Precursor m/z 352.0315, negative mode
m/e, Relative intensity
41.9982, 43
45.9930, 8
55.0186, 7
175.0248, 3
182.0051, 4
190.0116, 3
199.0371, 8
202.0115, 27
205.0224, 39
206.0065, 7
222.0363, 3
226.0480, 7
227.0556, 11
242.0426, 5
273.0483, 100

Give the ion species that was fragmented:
[M+Cl]-
Composition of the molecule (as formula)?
C12H10F3N3O4
What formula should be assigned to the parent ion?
C12H10ClF3N3O4-
Can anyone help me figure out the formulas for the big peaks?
273.0483 C11H8F3N2O3-, 226.0480 C11H7F3NO-, 55.0186 C3H3O-, 45.9930 NO2-, 41.9982 CNO-
Identify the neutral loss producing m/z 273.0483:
CH2ClNO
Rings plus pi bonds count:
8
Structural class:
Organoheterocyclic compounds > Azolidines > Imidazolidines
Output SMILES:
CC1(C)NC(=O)N(c2ccc([N+](=O)[O-])c(C(F)(F)F)c2)C1=O
Name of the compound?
nilutamide
Instrument:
Orbitrap ID-X
CE:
NCE 60%
